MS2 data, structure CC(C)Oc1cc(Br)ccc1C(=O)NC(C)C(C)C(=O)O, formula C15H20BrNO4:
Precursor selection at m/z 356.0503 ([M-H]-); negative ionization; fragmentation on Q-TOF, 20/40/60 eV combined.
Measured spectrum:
mz: 356.050,213.951,314.003,255.997,78.919,170.945,195.940
Abundance: 100.0,57.8,45.2,10.7,9.6,5.9,3.7
